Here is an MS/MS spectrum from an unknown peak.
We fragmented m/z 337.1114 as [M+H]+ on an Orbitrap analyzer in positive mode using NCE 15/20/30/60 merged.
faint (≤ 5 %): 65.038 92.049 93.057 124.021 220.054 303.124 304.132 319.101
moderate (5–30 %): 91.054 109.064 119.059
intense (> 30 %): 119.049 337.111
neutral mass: 336.1045
precursor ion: C18H17N4OS+
fragments: 124.021 C6H6NS+; 119.049 C8H7O+; 91.054 C7H7+
formula: C18H16N4OS
rdbe: 13
groups: amide, thioether, benzene ring, pyridine
smiles: Cc1ccc(C(=O)Nc2ccc(SCc3cccnc3)nn2)cc1
